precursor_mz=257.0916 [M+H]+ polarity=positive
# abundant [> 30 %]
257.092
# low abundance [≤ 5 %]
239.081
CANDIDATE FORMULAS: C10H16F3O2P (+1.3 ppm), C9H13ClN6O (+1.5 ppm), C14H12N2O3 (-1.8 ppm), C7H9FN8O2 (+4.2 ppm), C7H18ClN4O2P (-4.9 ppm); 12 CHNOPSFCl formulas within 5 ppm
FORMULA: C14H12N2O3
FRAGMENTS: 239.081 C14H11N2O2+
SMILES: O=C(O)C1CC1C(=O)Nc1ccc2ncccc2c1
INSTRUMENT: Orbitrap ID-X
COLLISION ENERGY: NCE 20%
